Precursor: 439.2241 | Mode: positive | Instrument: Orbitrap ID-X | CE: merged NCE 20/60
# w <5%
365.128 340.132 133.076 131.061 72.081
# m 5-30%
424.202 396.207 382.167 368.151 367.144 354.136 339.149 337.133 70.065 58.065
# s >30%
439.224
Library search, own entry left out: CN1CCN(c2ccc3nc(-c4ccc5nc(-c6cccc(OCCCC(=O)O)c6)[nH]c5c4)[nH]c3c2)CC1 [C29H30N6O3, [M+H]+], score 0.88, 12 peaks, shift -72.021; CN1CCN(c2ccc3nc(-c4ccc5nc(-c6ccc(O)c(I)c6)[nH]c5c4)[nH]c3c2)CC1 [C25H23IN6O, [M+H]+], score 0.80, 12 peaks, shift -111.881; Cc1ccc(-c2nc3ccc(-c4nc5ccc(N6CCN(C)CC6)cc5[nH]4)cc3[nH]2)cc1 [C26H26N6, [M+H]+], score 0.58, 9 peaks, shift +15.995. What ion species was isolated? [M+H]+. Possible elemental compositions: C26H26N6O (0.0 ppm), C14H33ClF2N6O5 (-0.2 ppm), C22H34N2O5S (-4.6 ppm), C17H33Cl2FN8 (-4.8 ppm); 68 CHNOPSFCl formulas within 5 ppm. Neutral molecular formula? C26H26N6O. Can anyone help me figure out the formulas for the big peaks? 424.202 C25H24N6O+, 382.167 C23H20N5O+, 354.136 C21H16N5O+, 70.065 C4H8N+, 58.065 C3H8N+. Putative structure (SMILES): c1(-c2ccc(OC)cc2)nc2ccc(-c3nc4ccc(N5CCN(C)CC5)cc4[nH]3)cc2[nH]1.
